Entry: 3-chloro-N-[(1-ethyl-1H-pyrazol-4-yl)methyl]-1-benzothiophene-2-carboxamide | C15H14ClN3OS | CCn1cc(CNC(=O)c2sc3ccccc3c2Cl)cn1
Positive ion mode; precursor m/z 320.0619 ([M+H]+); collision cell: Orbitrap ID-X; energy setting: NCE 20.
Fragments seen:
97.0758[34] "C5H9N2+"
109.0758[82] "C6H9N2+"
194.9667[6] "C9H4ClOS+"
320.0623[100] "C15H15ClN3OS+"
